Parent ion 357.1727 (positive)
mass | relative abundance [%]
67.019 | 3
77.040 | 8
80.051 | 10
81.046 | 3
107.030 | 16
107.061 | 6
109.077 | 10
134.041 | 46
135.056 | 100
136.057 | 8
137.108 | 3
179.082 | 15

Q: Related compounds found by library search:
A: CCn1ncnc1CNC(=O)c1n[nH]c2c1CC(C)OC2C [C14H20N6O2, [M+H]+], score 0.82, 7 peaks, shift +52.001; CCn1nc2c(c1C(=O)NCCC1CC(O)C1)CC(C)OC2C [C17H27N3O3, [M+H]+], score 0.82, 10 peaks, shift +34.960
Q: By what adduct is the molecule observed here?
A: [M+H]+
Q: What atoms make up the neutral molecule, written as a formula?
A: C19H21FN4O2
Q: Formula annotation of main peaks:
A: 179.082 C9H11N2O2+, 134.041 C8H5FN+, 107.030 C7H4F+
Q: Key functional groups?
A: amide; nitrile; benzene ring; pyrazole; aryl fluoride
Q: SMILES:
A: CCn1nc2c(c1C(=O)NCc1ccc(C#N)cc1F)CC(C)OC2C
Q: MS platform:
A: Bruker timsTOF Pro 2
Q: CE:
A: 60 eV
Q: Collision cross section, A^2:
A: 192.8
